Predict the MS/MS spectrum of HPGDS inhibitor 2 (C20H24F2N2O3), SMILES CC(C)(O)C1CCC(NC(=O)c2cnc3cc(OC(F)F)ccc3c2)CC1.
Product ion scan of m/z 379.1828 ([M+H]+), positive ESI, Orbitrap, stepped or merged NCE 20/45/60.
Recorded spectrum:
        mz  Intensity assignment
  379.1830        100 C20H25F2N2O3+
  222.0362         67 C11H6F2NO2+
  239.0627         63 C11H9F2N2O2+
  189.0659         53 C10H9N2O2+
  224.0519         51 C11H8F2NO2+
   81.0697         39      C6H9+
   67.0541         38      C5H7+
  138.1276         34    C9H16N+
